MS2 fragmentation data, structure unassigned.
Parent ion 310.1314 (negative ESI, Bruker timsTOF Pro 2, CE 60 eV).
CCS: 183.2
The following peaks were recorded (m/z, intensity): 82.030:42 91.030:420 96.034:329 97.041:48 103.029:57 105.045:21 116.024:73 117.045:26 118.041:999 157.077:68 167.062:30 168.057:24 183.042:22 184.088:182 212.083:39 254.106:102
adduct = [M-H]-
neutral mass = 311.1382
fragments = 184.088 C11H10N3-; 157.077 C10H9N2-; 118.041 C6H4N3-; 116.024 C6H2N3-; 103.029 C6H3N2-; 97.041 C4H5N2O-; 91.030 C5H3N2-; 82.030 C4H4NO-
formula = C16H17N5O2
groups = amide; aniline nitrogen; nitrile; pyridine; piperidine
smiles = Cc1cc(NC(=O)C2CCN(c3ccc(C#N)cn3)CC2)no1
